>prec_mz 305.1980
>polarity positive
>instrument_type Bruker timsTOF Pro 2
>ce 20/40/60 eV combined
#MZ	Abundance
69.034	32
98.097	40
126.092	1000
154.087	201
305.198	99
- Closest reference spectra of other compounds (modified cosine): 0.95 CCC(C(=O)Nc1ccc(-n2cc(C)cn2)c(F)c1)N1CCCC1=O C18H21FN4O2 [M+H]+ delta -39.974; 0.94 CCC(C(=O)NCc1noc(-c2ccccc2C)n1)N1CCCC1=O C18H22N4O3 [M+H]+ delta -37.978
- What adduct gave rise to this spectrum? [M+H]+
- Chemical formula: C16H24N4O2
- Which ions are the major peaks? 154.087 C8H12NO2+, 126.092 C7H12NO+, 98.097 C6H12N+, 69.034 C4H5O+
- SMILES: CCC(C(=O)N(C)c1cccnc1N(C)C)N1CCCC1=O
